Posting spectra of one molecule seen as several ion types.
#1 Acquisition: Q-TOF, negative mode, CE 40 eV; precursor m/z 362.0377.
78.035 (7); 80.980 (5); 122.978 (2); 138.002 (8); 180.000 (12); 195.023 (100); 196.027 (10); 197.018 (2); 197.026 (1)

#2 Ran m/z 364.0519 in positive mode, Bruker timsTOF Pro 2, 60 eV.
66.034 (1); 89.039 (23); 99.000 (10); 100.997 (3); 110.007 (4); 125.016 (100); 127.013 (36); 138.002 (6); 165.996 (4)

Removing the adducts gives 363.0450 from 362.0377 as [M-H]-; 363.0446 from 364.0519 as [M+H]+.
Formula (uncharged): C16H14ClN3O3S
Identify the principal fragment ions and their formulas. from the [M+H]+ precursor, 165.996 C7H4NO2S+, 125.016 C7H6Cl+, 89.039 C7H5+
Suggested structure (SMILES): Cn1c(=O)c2cc(C(=O)NCc3ccccc3Cl)sc2n(C)c1=O
What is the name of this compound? N-[(2-chlorophenyl)methyl]-1,3-dimethyl-2,4-dioxo-1H,2H,3H,4H-thieno[2,3-d]pyrimidine-6-carboxamide
